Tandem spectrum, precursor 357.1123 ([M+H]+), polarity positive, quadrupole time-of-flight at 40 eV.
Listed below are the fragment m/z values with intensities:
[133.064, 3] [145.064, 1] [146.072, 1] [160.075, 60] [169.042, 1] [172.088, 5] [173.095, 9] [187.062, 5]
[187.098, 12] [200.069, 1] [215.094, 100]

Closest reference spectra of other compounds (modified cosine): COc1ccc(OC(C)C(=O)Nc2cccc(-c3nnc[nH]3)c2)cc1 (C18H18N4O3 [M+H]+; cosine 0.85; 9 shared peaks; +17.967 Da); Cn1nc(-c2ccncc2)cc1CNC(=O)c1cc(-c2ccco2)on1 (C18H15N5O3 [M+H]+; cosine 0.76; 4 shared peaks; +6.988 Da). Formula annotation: C18H17ClN4O2. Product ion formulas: 215.094 C11H11N4O+, 187.098 C10H11N4+, 187.062 C9H7N4O+, 160.075 C10H10NO+, 133.064 C9H9O+. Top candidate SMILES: c1nnc(-c2ccc(NC(=O)C(C)Oc3cc(C)ccc3Cl)cc2)[nH]1.
